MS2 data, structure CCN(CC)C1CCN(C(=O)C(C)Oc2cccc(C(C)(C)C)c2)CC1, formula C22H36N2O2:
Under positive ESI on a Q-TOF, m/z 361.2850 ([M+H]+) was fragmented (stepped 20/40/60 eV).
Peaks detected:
84.0811;135 = C5H10N+,
91.0547;97 = C7H7+,
105.0706;120 = C8H9+,
133.1021;174 = C10H13+,
177.1283;541 = C12H17O+,
361.2860;999 = C22H37N2O2+
CCS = 188.9
